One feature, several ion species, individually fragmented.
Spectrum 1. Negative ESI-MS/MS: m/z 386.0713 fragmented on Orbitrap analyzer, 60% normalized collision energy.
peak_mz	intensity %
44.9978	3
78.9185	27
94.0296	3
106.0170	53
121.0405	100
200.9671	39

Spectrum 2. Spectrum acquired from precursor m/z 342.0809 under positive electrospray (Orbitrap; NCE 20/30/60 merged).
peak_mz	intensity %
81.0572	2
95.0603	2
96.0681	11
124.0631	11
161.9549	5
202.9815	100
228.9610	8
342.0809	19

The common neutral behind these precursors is 341.0731 from 386.0713 as [M+HCOO]-, 341.0736 from 342.0809 as [M+H]+.
Deduce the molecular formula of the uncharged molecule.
C14H20BrN3O2
Annotated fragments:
from the [M+HCOO]- precursor, 200.9671 C6H6BrN2O-; 121.0405 C6H5N2O-; 78.9185 Br-
Proposed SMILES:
CC(C)C1(CNC(=O)Nc2cc(=O)n(C)cc2Br)CC1
